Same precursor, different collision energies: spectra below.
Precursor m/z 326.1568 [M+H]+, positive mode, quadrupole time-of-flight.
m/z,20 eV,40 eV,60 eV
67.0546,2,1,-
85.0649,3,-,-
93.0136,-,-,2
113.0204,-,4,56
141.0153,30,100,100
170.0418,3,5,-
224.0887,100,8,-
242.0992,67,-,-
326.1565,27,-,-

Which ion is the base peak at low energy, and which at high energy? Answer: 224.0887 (C12H12F2NO+) and 141.0153 (C7H3F2O+), respectively.
Assign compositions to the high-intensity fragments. 242.0992 C12H14F2NO2+, 224.0887 C12H12F2NO+, 141.0153 C7H3F2O+, 113.0204 C6H3F2+. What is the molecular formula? C17H21F2NO3. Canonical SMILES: O=C(c1cccc(F)c1F)N1CCC(OC2CCOCC2)CC1. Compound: 1-(2,3-difluorobenzoyl)-4-(oxan-4-yloxy)piperidine.
